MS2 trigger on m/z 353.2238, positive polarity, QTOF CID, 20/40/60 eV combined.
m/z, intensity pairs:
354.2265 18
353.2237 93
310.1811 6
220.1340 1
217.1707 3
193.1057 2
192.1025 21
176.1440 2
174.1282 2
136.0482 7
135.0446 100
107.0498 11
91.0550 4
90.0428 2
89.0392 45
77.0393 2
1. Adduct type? [M+H]+
2. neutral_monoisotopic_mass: 352.2151
3. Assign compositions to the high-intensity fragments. 192.1025 C11H14NO2+; 135.0446 C8H7O2+; 89.0392 C7H5+
4. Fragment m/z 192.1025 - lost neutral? C11H15N
5. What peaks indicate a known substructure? 91.0550 = benzyl/tropylium; 77.0393 = phenyl
6. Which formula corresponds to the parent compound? C22H28N2O2
7. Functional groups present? amide, alcohol, tertiary amine, benzene ring
8. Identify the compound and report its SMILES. O=C(c1cccc(CO)c1)N1CCCN(CCCc2ccccc2)CC1
